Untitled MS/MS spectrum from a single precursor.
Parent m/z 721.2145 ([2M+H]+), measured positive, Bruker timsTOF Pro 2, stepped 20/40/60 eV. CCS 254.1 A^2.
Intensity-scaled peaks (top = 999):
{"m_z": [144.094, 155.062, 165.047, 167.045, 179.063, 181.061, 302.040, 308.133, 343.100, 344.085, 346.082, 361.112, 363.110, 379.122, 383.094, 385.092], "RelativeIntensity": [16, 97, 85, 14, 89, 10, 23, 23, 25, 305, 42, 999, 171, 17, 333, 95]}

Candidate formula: C19H18ClFN2O2
Output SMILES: CC1CC(C(=O)Nc2ccc(F)c(C(N)=O)c2)(c2cccc(Cl)c2)C1
Molecule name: 5-[1-(3-chlorophenyl)-3-methylcyclobutaneamido]-2-fluorobenzamide
